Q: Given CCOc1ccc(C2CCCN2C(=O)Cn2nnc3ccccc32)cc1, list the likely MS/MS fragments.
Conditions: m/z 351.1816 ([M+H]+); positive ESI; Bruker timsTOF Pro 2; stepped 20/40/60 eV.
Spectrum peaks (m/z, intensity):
up to 5% | 204.138
5 to 30% | 77.039 83.073 91.054 132.056 133.065 135.080 145.065 147.081 173.106 175.111 323.175
over 30% | 70.065 107.049 232.133 351.182
Collision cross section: 187.9
